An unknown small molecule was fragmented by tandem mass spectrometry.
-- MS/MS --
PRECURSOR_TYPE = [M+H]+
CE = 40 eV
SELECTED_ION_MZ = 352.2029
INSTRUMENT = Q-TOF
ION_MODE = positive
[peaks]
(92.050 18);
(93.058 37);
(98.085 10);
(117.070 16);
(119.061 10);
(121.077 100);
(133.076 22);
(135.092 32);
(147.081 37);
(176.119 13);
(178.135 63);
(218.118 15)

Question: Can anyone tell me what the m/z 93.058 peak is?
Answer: C6H7N+
Question: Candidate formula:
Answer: C21H25N3O2
Question: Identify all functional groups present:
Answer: amide, tertiary amine, benzene ring, pyridine, piperazine
Question: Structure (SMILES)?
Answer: O=C(COc1ccc2c(c1)CCC2)N1CCN(Cc2ccccn2)CC1
